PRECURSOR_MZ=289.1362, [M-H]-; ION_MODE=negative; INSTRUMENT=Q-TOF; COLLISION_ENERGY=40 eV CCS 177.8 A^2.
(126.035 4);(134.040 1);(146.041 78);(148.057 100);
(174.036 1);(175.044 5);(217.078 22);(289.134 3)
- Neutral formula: C16H19FN2O2
- Note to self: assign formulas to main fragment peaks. 217.078 C12H10FN2O-; 148.057 C9H7FN-; 146.041 C9H5FN-
- Canonical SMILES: COCC1CCC1NC(=O)Cc1c[nH]c2cc(F)ccc12
- Compound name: 2-(6-fluoro-1H-indol-3-yl)-N-[(1R,2S)-2-(methoxymethyl)cyclobutyl]acetamide
